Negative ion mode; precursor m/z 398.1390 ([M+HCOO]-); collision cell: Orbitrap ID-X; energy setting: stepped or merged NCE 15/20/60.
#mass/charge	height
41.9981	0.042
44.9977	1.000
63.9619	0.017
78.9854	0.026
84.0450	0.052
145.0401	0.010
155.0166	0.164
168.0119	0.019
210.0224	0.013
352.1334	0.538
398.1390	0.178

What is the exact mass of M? 353.1409. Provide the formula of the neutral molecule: C16H23N3O4S. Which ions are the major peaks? 352.1334 C16H22N3O4S-, 155.0166 C7H7O2S-, 84.0450 C4H6NO-, 41.9981 CNO-. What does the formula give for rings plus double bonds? 7. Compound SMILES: CC(CN1CCCC1=O)NC(=O)NCc1ccc(S(C)(=O)=O)cc1.
